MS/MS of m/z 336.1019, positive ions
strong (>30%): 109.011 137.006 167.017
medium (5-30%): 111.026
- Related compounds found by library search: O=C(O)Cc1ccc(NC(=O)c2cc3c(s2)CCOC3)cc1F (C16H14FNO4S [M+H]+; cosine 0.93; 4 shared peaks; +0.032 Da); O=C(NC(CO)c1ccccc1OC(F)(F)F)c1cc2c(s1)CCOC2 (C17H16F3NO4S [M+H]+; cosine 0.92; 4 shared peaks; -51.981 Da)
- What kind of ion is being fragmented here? [M+H]+
- Candidate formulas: C15H17N3O4S (+1.9 ppm), C9H20Cl2FN5O3 (+5.7 ppm), C11H13N9O2S (+9.9 ppm); 76 CHNOPSFCl formulas within 10 ppm
- Deduce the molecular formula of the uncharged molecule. C15H17N3O4S
- Resolved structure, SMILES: CC(C)(C(=O)O)n1cc(NC(=O)c2cc3c(s2)CCOC3)cn1
- MS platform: Bruker timsTOF Pro 2
- Energy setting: 60 eV
- CCS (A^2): 186.5
